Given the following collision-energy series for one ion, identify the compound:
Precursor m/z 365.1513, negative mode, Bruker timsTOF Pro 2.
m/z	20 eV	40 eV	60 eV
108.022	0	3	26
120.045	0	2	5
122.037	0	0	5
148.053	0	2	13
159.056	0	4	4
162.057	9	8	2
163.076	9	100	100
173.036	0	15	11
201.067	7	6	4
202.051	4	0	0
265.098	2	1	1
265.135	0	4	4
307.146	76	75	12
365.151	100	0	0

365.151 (C21H21N2O4-) is most intense at low collision energy but is overtaken by 163.076 (C10H11O2-) at high collision energy.
Question: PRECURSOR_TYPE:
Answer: [M-H]-
Question: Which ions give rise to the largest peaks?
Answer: 307.146 C19H19N2O2-; 173.036 C9H5N2O2-; 163.076 C10H11O2-; 148.053 C9H8O2-; 108.022 C6H4O2-
Question: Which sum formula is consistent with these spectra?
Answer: C21H22N2O4
Question: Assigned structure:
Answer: CC1(C)Cc2cccc(OCC(=O)Nc3ccc4c(c3)NC(=O)CC4)c2O1
